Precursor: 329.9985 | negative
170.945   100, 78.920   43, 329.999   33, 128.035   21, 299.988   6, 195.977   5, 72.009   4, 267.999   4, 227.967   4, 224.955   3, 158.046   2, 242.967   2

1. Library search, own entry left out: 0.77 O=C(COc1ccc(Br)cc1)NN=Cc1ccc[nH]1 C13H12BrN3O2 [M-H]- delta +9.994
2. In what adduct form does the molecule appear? [M-H]-
3. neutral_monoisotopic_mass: 331.0055
4. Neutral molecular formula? C12H14BrNO5
5. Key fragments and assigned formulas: 299.988 C11H11BrNO4-; 195.977 C8H7BrN-; 170.945 C6H4BrO-; 128.035 C5H6NO3-; 78.920 Br-
6. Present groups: carboxylic acid, amide, alcohol, benzene ring, aryl bromide
7. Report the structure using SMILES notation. c1cccc(Br)c1OC(C)C(=O)NC(CO)C(=O)O
8. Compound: 2-[2-(2-bromophenoxy)propanamido]-3-hydroxypropanoic acid
9. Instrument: Bruker timsTOF Pro 2
10. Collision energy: 20/40/60 eV combined
11. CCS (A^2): 167.6
